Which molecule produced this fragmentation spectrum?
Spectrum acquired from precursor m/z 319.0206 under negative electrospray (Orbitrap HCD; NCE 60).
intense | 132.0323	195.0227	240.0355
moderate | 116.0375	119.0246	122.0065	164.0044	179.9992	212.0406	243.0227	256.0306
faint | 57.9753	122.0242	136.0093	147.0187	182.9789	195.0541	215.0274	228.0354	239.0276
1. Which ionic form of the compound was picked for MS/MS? [M-H]-
2. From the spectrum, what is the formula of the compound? C14H12N2O3S2
3. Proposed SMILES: CS(=O)(=O)c1ccc(Nc2nc(-c3ccoc3)cs2)cc1
